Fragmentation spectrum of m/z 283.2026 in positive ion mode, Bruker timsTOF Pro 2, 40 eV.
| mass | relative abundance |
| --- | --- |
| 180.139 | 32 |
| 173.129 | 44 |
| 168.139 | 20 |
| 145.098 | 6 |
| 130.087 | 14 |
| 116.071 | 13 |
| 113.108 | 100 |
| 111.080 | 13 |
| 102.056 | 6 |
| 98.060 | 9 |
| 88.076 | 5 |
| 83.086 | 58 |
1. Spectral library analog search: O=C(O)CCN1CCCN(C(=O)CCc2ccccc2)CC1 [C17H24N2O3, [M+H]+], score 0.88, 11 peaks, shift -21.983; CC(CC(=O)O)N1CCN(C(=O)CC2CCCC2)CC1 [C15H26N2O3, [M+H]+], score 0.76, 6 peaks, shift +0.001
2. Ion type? [M+H]+
3. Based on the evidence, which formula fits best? C15H26N2O3
4. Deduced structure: O=C(O)CCN1CCCN(C(=O)CC2CCCC2)CC1
